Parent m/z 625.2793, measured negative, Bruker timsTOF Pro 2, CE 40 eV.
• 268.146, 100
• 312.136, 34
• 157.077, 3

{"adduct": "[2M-H]-", "neutral_mass": "313.1426", "formula": "C17H19N3O3", "smiles": "Cc1ccn(-c2ccc(C(=O)N3CCCC3CC(=O)O)cc2)n1"}
